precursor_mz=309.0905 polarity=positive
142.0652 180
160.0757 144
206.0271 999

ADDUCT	[M+H]+
NEUTRAL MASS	308.0831
FORMULA	C14H16N2O4S
FRAGMENTS	206.0271 C10H8NO2S+; 142.0652 C10H8N+
SMILES	CC(C(=O)O)N(C)S(=O)(=O)Cc1cccc2cccnc12
INSTRUMENT	Orbitrap ID-X
COLLISION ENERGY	NCE 15%
